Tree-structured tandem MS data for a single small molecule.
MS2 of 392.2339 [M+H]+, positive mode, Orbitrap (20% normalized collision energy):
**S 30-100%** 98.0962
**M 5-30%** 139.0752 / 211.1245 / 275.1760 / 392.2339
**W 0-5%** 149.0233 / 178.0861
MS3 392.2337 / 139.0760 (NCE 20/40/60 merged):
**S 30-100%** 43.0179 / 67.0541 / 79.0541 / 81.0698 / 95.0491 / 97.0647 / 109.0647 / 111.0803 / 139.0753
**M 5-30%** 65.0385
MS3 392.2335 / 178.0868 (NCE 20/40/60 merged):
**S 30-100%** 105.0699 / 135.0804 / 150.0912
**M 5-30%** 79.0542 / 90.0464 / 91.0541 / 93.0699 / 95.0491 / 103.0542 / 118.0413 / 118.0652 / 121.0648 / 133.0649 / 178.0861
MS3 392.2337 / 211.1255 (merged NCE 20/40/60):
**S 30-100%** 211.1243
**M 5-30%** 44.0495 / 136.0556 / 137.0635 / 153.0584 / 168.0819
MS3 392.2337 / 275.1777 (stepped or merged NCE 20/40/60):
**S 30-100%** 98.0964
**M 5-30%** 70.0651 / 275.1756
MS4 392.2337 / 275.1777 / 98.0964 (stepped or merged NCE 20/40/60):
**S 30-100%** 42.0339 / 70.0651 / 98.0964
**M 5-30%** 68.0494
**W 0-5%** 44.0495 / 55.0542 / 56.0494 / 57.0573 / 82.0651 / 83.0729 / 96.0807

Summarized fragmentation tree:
C24H30N3O2+, minus C14H18N2 gives C10H12NO2+
formula	C24H29N3O2
smiles	c1cc(C(CNC(=O)C2CCCCN2C)c2c[nH]c3ccccc23)ccc1OC
